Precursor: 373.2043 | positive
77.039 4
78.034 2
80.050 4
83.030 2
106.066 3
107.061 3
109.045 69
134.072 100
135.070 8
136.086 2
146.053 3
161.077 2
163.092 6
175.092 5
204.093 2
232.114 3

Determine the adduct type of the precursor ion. [M+H]+. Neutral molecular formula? C20H25FN4O2. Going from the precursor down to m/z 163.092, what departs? C9H14N4O2. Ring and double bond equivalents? 10. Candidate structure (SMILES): COCc1nc2n(n1)CC(NC(=O)C1(c3ccccc3F)CCCC1)CC2. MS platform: Bruker timsTOF Pro 2. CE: 60 eV. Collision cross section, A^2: 189.3.
